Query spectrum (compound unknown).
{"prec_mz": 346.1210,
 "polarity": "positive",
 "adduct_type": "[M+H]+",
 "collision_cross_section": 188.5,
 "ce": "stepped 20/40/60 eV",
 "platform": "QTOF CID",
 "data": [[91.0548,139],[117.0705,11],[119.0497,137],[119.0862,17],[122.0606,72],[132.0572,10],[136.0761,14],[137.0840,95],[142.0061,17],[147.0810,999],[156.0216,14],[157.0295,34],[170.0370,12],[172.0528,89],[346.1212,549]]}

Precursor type [M+H]+; M(neutral) = 346.1210 - 1.0073 = 345.1137 Da.
Candidates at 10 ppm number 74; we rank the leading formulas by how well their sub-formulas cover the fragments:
C14H17F2N3O5 +0.3 ppm, 100%
C19H20ClNO3 +1.6 ppm, 100%
C18H20NO4P +2.1 ppm, 100%
C17H19N3O3S -2.9 ppm, 100%
C19H20ClNO3 or C14H17F2N3O5? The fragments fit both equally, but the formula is C19H20ClNO3 (+1.6 ppm, RDBE 10).
Assigned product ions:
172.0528 C8H11ClNO+, loss of C11H10O2
147.0810 C10H11O+, loss of C9H10ClNO2
137.0840 C8H11NO+, loss of C11H10ClO2
119.0497 C8H7O+, loss of C11H14ClNO2
91.0548 C7H7+, loss of C12H14ClNO3; benzyl/tropylium
Portions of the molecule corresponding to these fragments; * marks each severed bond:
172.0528 *N(C)c1ccc(OC)c(Cl)c1
147.0810 *Cc1ccc2c(c1)CCCO2
137.0840 *c1cc(N(*)C)ccc1OC
Here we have N-(3-chloro-4-methoxyphenyl)-2-(3,4-dihydro-2H-1-benzopyran-6-yl)-N-methylacetamide, C19H20ClNO3, whose SMILES is COc1ccc(N(C)C(=O)Cc2ccc3c(c2)CCCO3)cc1Cl.
